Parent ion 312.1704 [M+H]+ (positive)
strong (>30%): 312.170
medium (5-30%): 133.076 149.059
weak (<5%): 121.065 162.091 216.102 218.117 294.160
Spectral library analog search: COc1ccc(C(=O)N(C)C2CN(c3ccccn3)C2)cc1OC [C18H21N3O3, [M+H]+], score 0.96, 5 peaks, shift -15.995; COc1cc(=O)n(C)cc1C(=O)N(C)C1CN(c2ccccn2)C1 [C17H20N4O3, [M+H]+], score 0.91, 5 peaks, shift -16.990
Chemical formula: C18H21N3O2
Elucidated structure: CCOc1ccccc1C(=O)N(C)C1CN(c2ccccn2)C1
Instrument: Orbitrap ID-X
CE: NCE 20
